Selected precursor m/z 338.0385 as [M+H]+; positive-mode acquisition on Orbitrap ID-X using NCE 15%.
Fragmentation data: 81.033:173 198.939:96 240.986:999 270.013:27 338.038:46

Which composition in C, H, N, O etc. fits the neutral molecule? C15H16BrNO3
Structural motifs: amide, benzene ring, furan, aryl bromide
Which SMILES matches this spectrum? CC(C)Oc1ccc(C(=O)NCc2ccco2)cc1Br
